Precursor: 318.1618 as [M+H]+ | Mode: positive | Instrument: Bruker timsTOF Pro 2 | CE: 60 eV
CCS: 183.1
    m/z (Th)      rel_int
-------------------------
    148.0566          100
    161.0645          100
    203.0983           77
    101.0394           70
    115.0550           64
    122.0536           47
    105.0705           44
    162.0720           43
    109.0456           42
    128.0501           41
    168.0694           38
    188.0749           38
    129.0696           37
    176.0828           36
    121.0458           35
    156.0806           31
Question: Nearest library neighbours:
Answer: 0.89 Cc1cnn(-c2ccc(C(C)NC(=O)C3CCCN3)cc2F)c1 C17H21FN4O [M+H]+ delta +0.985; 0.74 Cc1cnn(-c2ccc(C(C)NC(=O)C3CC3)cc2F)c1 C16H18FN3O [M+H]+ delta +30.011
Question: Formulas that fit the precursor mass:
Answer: C8H22F2N7O2P (+1.4 ppm), C17H20FN3O2 (+1.8 ppm), C17H23N3OS (-5.2 ppm), C10H25FN3O5P (+9.3 ppm); 29 CHNOPSFCl formulas within 10 ppm
Question: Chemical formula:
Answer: C17H20FN3O2
Question: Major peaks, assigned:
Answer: 203.0983 C12H12FN2+, 188.0749 C11H9FN2+, 162.0720 C10H9FN+, 161.0645 C10H8FN+, 148.0566 C9H7FN+, 122.0536 C8H7F+, 121.0458 C8H6F+, 109.0456 C7H6F+
Question: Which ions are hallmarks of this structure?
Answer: 109.0456 = fluorobenzyl
Question: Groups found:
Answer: amide, benzene ring, pyrazole, aryl fluoride
Question: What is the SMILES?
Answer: Cc1cnn(-c2ccc(C(C)NC(=O)C3CCCO3)cc2F)c1
